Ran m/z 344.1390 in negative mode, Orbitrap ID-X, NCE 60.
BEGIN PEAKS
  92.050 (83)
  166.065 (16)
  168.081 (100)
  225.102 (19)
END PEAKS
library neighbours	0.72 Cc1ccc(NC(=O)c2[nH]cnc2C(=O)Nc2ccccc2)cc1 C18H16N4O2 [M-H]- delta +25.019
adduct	[M-H]-
formula	C21H19N3O2
fragments	225.102 C14H13N2O-, 168.081 C12H10N-, 166.065 C12H8N-, 92.050 C6H6N-
smiles	c1ccccc1NC(=O)Nc1cccc(C(=O)N(C)c2ccccc2)c1
name	3-[(anilinocarbonyl)amino]-N-methyl-N-phenylbenzamide
